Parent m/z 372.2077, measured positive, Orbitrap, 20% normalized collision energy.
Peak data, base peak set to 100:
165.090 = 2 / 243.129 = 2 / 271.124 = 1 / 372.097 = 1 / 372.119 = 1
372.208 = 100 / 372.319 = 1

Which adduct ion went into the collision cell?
[M+H]+
Molecular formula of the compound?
C21H26FN3O2
Which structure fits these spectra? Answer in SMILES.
COCc1cc(N2CCCC(C(=O)NCC3CC3)C2)c2cc(F)ccc2n1
